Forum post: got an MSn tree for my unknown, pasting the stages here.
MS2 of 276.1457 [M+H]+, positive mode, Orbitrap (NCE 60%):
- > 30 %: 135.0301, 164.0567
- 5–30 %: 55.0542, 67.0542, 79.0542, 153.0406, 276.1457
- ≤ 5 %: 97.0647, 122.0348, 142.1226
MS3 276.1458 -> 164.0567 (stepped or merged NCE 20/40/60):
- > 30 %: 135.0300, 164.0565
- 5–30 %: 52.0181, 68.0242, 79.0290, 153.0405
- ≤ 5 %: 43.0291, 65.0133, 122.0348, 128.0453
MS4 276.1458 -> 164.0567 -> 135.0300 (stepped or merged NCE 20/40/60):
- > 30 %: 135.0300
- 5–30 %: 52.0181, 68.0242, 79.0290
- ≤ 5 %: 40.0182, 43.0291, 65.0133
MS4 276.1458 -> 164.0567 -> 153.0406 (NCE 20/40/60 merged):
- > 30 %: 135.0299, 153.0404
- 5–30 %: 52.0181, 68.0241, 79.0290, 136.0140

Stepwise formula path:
C13H18N5O2+ -(C7H12O)-> C6H6N5O+ -(CH3N)-> C5H3N4O+
Determine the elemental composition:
C13H17N5O2
Tentative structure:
c12cn[nH]c1nc(N1CCC3(CCCOC3)C1)[nH]c2=O
